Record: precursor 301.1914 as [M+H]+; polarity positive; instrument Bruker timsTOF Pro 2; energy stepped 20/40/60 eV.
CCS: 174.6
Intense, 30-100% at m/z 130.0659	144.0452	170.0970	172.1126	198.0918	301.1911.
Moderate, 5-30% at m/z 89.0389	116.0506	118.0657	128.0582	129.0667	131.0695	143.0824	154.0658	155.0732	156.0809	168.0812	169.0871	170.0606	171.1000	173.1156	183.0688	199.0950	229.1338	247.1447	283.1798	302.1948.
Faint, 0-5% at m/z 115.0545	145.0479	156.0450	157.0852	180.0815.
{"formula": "C18H24N2O2", "smiles": "CCC(O)CCNC(=O)c1cc2ccccc2n1CC1CC1"}
